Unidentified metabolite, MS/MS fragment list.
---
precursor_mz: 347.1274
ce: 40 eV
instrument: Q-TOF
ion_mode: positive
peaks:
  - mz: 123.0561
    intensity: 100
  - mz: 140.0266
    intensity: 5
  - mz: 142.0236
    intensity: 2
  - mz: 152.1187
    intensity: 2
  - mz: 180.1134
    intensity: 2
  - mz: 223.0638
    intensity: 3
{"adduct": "[M+H]+", "formula": "C17H19ClN4O2", "smiles": "N(C)(C(=O)c1cc(C)nn1C)C1CCN(c2ccccc2Cl)C1=O"}
